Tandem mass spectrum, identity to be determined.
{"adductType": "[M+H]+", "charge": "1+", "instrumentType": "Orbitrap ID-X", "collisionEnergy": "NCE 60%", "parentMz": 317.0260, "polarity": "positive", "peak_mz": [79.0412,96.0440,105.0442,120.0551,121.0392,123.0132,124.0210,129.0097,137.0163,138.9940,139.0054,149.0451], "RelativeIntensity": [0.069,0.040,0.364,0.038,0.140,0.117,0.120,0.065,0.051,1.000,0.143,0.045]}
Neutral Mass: 316.0186
Precursor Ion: C14H10ClN4OS+
Fragments: 138.9940 C7H4ClO+, 79.0412 C5H5N+
Formula: C14H9ClN4OS
Rdbe: 12
Groups: amide; benzene ring; pyridine; aryl chloride
Smiles: n1nc(NC(=O)c2ccc(Cl)cc2)sc1-c1cccnc1
